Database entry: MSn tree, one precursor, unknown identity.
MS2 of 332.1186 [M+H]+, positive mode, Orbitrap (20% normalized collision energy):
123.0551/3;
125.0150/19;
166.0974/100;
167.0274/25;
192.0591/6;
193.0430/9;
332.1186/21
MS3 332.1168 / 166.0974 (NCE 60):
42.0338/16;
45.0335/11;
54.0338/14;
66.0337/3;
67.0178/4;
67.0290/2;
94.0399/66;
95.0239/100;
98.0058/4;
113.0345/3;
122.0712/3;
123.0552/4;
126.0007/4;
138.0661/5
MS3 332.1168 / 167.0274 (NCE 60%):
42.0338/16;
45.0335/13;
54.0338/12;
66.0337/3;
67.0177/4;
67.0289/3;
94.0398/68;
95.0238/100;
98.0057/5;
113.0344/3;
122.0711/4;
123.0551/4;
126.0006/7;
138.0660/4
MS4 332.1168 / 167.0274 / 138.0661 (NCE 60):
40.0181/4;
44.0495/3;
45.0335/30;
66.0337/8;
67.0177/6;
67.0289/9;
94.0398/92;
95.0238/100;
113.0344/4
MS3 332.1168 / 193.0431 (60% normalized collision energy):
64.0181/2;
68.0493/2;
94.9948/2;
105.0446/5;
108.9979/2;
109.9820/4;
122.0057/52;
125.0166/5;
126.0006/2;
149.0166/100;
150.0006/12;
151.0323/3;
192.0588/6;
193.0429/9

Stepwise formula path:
C15H18N5O2S+, minus C7H6N2OS gives C8H12N3O+
C15H18N5O2S+, minus C8H11N3O gives C7H7N2OS+
C15H18N5O2S+, minus C6H9N3O gives C9H9N2OS+
Q: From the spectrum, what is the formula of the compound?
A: C15H17N5O2S
Q: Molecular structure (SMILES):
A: CCn1nccc1C(=O)NCCn1c(C)nc2sccc2c1=O
